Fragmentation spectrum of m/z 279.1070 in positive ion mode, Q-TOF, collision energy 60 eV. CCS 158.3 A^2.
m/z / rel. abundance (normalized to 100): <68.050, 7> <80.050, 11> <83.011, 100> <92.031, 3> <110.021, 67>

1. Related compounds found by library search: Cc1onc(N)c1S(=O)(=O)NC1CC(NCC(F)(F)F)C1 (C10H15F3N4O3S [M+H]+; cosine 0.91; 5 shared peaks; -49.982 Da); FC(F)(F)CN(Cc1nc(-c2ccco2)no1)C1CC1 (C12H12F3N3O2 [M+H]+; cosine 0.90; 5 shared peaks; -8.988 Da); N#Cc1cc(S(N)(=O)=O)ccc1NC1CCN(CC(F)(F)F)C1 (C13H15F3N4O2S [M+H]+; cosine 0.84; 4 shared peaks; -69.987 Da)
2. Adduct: [M+H]+
3. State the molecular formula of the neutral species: C10H13F3N4O2
4. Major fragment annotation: 110.021 C3H3F3N+; 83.011 C2H2F3+; 68.050 C4H6N+
5. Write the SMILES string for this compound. Cc1nc(C(=O)NC2CC(NCC(F)(F)F)C2)no1
